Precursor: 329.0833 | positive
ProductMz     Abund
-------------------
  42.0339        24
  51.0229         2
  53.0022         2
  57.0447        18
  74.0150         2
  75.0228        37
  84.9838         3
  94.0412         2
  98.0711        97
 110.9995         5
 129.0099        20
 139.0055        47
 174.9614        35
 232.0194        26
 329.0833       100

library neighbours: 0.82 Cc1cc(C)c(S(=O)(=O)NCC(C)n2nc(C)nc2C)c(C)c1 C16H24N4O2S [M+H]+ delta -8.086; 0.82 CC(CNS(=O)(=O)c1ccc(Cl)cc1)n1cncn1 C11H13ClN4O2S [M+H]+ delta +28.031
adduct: [M+H]+
neutral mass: 328.0761
formula: C13H17ClN4O2S
fragments: 174.9614 C6H4ClO2S+; 98.0711 C4H8N3+; 75.0228 C6H3+
smiles: Cc1nc(C)n(C(C)CNS(=O)(=O)c2ccc(Cl)cc2)n1
instrument: Orbitrap ID-X, MSn scans merged into one pseudo-MS2
collision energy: stepped or merged NCE 20/30/40/60
